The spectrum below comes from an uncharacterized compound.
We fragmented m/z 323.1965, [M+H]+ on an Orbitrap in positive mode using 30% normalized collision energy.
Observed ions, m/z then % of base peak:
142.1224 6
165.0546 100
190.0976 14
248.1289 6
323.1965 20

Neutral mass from [M+H]+: 323.1965 - 1.0073 = 322.1892 Da.
There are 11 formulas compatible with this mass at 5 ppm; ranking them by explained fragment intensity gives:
C17H26N2O4 -0.1 ppm, 89%
C10H26N8O2S -2.2 ppm, 89%
C12H27ClN6O2 +2.6 ppm, 89%
Coverage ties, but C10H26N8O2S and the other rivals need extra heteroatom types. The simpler C17H26N2O4 is right (-0.1 ppm; RDBE 6).
Diagnostic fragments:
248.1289 C14H18NO3+, loss of C3H9NO
165.0546 C9H9O3+, loss of C8H18N2O
142.1224 C8H16NO+, loss of C9H11NO3
Bond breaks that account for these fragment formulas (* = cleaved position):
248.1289 *CCC(CC*)NC(=O)c1ccc(OC)cc1OC
165.0546 *C(=O)c1ccc(OC)cc1OC
142.1224 *C1CCN(CCOC)CC1
It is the C17H26N2O4 compound drawn as COCCN1CCC(NC(=O)c2ccc(OC)cc2OC)CC1.
